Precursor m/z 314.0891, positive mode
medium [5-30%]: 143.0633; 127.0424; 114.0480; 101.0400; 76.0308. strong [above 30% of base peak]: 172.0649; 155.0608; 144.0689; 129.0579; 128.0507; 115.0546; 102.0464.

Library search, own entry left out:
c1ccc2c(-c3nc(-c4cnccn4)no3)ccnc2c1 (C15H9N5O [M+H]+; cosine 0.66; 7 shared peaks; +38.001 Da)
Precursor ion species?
[M+H]+
Deduce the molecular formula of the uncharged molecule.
C14H11N5O4
Anyone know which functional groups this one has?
nitro; benzene ring
SMILES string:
Cc1nc(Cn2nc(-c3cccc([N+](=O)[O-])c3)ccc2=O)no1
Which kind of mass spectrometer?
Bruker timsTOF Pro 2
CE:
60 eV
CCS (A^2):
173.0
